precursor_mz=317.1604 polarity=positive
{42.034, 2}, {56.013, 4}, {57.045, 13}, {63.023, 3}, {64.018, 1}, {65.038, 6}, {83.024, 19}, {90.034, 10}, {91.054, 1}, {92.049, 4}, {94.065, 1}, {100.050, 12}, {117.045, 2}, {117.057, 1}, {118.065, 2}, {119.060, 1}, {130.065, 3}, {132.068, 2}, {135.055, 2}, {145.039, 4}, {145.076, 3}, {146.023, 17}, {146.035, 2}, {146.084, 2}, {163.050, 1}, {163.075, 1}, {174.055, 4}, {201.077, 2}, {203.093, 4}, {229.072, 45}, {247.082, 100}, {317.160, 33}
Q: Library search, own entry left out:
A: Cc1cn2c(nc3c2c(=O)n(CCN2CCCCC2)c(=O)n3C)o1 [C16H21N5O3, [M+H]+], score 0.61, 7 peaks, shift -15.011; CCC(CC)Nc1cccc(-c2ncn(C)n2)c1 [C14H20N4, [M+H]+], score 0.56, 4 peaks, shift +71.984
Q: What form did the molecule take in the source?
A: [M+H]+
Q: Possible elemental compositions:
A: C13H24ClF3N2O (+0.6 ppm), C16H20N4O3 (-1.3 ppm), C15H28Cl2F2 (-1.5 ppm); 20 CHNOPSFCl formulas within 5 ppm
Q: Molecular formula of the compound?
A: C16H20N4O3
Q: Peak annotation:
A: 247.082 C11H11N4O3+, 229.072 C11H9N4O2+, 203.093 C10H11N4O+, 174.055 C10H8NO2+, 146.023 C8H4NO2+, 92.049 C6H6N+, 90.034 C6H4N+
Q: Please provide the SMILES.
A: CCCCCOC(=O)c1ccc(Nc2nc(=O)[nH]nc2C)cc1
Q: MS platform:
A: Orbitrap ID-X, MSn scans merged into one pseudo-MS2
Q: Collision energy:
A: NCE 20/30/40/60 merged
